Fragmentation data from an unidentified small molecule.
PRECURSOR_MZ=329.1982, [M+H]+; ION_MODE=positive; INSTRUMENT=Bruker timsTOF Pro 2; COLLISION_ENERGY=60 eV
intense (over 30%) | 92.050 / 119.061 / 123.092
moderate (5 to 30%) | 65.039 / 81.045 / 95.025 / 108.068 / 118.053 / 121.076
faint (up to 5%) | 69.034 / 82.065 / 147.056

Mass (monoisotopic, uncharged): 328.1899
Looking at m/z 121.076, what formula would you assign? C7H9N2+
Which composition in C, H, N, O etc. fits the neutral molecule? C18H24N4O2
SMILES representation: Cc1cccnc1N(C)C(=O)C1CCOC1c1ccnn1C(C)C
